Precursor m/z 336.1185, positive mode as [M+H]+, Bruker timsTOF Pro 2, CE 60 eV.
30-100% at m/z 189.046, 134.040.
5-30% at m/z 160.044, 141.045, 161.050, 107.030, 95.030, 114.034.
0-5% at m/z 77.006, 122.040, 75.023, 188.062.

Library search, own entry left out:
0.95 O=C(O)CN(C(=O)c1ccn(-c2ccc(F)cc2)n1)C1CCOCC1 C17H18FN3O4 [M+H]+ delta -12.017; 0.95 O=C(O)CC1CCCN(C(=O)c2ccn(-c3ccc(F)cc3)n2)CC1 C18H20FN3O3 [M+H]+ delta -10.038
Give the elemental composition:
C16H18FN3O2S
What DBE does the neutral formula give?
9
Give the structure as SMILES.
CC1(C)CN(C(=O)c2ccn(-c3ccc(F)cc3)n2)CCS1=O
Known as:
4-[1-(4-fluorophenyl)-1H-pyrazole-3-carbonyl]-2,2-dimethyl-1lambda4-thiomorpholin-1-one
